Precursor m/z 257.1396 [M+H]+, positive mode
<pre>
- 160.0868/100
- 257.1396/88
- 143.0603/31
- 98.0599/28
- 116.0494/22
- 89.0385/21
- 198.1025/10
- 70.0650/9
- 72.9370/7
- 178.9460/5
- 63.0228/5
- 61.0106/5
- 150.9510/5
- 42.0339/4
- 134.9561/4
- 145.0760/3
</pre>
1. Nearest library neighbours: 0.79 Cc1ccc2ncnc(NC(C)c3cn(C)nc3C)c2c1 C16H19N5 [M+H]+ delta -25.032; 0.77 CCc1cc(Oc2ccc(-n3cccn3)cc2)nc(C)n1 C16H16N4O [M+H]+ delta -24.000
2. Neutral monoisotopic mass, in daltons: 256.1324
3. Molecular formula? C14H16N4O
4. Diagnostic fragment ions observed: 70.0650 = pyrrolinium (proline/pyrrolidine immonium)
5. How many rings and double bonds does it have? 9
6. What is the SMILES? Cc1ccc2ncnc(NC3CC(=O)N(C)C3)c2c1
7. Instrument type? Orbitrap ID-X, MSn scans merged into one pseudo-MS2
8. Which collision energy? NCE 20/30/40/45/60 merged
